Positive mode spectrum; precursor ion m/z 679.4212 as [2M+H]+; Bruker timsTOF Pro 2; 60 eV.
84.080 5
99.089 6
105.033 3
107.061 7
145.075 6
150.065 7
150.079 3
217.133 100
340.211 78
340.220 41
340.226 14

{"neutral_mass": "339.2059", "formula": "C19H25N5O", "fragments": "340.211 C19H26N5O+; 217.133 C13H17N2O+; 150.065 C7H8N3O+; 145.075 C9H9N2+; 107.061 C6H7N2+; 105.033 C7H5O+; 84.080 C5H10N+", "smiles": "CCN1CCN(c2ccc(C(=O)N3CCc4[nH]ncc4C3)cc2)CC1"}
